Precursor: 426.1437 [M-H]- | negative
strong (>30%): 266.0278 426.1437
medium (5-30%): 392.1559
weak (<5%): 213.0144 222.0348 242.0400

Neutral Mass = 427.1517
Formula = C18H23F6N3S
Precursor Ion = C18H22F6N3S-
Groups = tertiary amine, benzene ring, trifluoromethyl
Smiles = CN(C)C1CCCCC1NC(=S)NCc1cc(C(F)(F)F)cc(C(F)(F)F)c1
Instrument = Orbitrap ID-X
Collision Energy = merged NCE 20/30/60
